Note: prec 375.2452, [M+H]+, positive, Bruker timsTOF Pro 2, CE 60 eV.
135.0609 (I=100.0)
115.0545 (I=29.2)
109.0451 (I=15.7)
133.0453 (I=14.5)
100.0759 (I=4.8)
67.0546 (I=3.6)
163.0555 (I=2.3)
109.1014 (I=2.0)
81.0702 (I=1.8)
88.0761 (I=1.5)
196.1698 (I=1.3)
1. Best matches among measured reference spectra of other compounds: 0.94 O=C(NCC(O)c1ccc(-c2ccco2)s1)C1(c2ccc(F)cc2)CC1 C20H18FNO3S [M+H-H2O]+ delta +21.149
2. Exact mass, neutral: 374.2370
3. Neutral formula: C22H31FN2O2
4. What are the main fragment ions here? 135.0609 C9H8F+, 115.0545 C9H7+, 109.0451 C7H6F+
5. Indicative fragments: 109.0451 = fluorobenzyl; 100.0759 = methylene-morpholinium
6. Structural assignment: c1(C2(C(=O)NCC3(CN4CCOCC4)CCCCC3)CC2)cccc(F)c1
7. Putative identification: 1-(3-fluorophenyl)-N-({1-[(morpholin-4-yl)methyl]cyclohexyl}methyl)cyclopropane-1-carboxamide
